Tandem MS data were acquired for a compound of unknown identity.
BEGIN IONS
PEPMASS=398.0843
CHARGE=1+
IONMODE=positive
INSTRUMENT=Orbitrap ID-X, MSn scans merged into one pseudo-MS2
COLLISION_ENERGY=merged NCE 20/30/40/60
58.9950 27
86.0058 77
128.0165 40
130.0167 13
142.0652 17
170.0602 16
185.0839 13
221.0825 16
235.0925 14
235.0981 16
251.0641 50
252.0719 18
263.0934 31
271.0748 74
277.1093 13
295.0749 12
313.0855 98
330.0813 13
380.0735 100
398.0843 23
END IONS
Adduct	[M+H]+
Formula	C19H16ClN5OS
Class	Organic nitrogen compounds > Organonitrogen compounds > Amines
Smiles	c1(C#CC(C)(O)c2nccs2)ccc2c(c1)N(c1nc(N)ncc1Cl)CC2
